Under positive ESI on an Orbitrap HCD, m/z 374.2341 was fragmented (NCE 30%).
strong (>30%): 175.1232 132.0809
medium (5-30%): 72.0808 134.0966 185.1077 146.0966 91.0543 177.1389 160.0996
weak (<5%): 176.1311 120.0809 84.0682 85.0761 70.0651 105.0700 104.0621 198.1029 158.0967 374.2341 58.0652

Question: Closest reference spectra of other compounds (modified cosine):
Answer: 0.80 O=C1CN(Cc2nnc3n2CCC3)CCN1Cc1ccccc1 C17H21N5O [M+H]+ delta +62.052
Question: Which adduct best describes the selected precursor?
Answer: [M+H]+
Question: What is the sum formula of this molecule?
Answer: C23H27N5
Question: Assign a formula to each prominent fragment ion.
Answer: 185.1077 C12H13N2+, 175.1232 C11H15N2+, 134.0966 C9H12N+, 132.0809 C9H10N+, 72.0808 C4H10N+
Question: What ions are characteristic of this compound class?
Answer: 91.0543 = benzyl/tropylium
Question: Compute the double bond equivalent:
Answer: 13
Question: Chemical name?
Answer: SANT-1
Question: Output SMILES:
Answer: Cc1nn(-c2ccccc2)c(C)c1C=NN1CCN(Cc2ccccc2)CC1
